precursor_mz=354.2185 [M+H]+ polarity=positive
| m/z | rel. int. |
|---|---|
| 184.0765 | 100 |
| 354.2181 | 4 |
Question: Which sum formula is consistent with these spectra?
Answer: C21H27N3O2
Question: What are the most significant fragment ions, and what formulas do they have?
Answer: 184.0765 C12H10NO+
Question: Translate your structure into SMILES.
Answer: CC(C)NC(=O)C1CCCN(C(=O)CCc2ccc3ccccc3n2)C1
Question: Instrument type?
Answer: Bruker timsTOF Pro 2
Question: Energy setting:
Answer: 20 eV
Question: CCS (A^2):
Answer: 186.8
